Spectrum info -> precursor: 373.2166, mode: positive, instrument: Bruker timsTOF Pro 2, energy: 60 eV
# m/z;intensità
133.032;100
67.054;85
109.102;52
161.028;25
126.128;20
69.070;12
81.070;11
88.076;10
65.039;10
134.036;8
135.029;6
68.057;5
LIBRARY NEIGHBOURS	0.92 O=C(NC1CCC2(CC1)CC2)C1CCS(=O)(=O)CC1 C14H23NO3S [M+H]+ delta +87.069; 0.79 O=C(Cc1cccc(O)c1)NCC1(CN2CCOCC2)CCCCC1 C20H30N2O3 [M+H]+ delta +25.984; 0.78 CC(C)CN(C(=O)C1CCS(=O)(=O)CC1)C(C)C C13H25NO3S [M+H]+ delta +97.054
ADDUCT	[M+H]+
NEUTRAL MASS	372.2083
FORMULA	C18H32N2O4S
FRAGMENTS	161.028 C6H9O3S+; 133.032 C5H9O2S+; 126.128 C8H16N+; 109.102 C8H13+; 67.054 C5H7+
SMILES	CCCC(=O)NCC1CCC(CNC(=O)C2CCS(=O)(=O)CC2)CC1
NAME	1,1-dioxo-N-{[(1r,4r)-4-(butanamidomethyl)cyclohexyl]methyl}-1lambda6-thiane-4-carboxamide
